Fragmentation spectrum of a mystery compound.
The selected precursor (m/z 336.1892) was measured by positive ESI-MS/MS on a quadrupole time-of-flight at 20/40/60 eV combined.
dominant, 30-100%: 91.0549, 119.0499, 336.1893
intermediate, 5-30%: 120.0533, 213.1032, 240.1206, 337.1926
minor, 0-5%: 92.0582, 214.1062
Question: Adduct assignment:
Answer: [M+H]+
Question: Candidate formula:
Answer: C18H23F2N3O
Question: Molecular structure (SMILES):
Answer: CCCN(CC(F)F)C(=O)c1cccc(Cn2nc(C)cc2C)c1
